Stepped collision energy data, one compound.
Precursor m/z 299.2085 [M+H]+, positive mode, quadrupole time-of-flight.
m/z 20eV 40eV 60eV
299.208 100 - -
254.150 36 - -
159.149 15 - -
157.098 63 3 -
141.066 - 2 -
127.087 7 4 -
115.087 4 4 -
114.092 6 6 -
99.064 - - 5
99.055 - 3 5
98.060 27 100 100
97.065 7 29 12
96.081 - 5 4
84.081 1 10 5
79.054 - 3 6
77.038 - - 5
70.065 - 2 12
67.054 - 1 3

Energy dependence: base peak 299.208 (C14H27N4O3+) at low CE -> 98.060 (C5H8NO+) at high CE.
{"fragments": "254.150 C12H20N3O3+; 159.149 C8H19N2O+; 157.098 C7H13N2O2+; 98.060 C5H8NO+; 97.065 C6H9O+; 70.065 C4H8N+", "formula": "C14H26N4O3", "smiles": "CN1CC(NC(=O)NCC2(N(C)C)CCOCC2)CC1=O"}
